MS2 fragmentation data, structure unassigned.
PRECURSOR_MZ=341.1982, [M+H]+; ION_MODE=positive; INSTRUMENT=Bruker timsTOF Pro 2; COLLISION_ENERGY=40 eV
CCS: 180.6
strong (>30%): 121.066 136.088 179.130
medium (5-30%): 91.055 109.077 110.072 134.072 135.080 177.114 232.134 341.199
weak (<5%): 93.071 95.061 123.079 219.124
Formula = C19H24N4O2
Smiles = COc1ccccc1CCC(=O)N1CCN(c2ccnc(C)n2)CC1
